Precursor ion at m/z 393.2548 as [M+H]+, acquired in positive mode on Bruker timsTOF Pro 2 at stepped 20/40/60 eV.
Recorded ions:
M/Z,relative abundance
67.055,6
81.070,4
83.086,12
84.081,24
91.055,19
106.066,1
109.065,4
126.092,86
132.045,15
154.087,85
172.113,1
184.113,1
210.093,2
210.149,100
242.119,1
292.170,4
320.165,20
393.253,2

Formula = C25H32N2O2
Fragments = 320.165 C21H22NO2+; 210.149 C12H20NO2+; 154.087 C8H12NO2+; 126.092 C7H12NO+; 84.081 C5H10N+
Smiles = C(C(=O)NC(C)(C)C)C1(C(=O)Nc2ccccc2Cc2ccccc2)CCCC1
